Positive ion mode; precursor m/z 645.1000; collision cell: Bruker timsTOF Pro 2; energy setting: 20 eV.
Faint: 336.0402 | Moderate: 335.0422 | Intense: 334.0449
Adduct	[2M+Na]+
Formula	C10H12F3N3O3S
